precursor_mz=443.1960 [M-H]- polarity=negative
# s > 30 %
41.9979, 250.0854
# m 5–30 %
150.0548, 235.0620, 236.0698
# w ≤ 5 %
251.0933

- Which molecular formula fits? C27H28N2O4
- Major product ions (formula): 250.0854 C16H12NO2-; 150.0548 C8H8NO2-; 41.9979 CNO-
- Informative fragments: 41.9979 = cyanate
- 2D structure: O(CC)c1ccc(C(CNC(=O)c2ccccc2OC)c2c[nH]c3ccccc23)cc1OC
- Instrument: Orbitrap ID-X
- Collision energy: 45% (normalized)
